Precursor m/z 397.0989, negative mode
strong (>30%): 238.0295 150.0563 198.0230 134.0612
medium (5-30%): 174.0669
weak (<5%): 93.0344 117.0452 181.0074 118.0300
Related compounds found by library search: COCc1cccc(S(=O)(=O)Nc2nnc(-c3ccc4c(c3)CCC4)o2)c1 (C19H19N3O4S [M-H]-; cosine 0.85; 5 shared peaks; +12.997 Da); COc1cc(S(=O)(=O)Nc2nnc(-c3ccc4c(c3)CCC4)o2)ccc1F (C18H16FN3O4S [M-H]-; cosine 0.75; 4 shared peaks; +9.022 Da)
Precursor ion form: [M-H]-
Possible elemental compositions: C11H20ClFN8O3S (+2.5 ppm), C19H18N4O4S (+3.3 ppm), C15H21ClF6O3 (-5.4 ppm); 197 CHNOPSFCl formulas within 10 ppm
Based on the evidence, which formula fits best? C19H18N4O4S
Ion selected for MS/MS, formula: C19H17N4O4S-
Best-matching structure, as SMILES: N(C)C(=O)c1ccc(S(=O)(=O)Nc2nnc(-c3ccc4c(c3)CCC4)o2)cc1
Instrument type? Bruker timsTOF Pro 2
Energy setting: 40 eV
CCS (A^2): 203.9
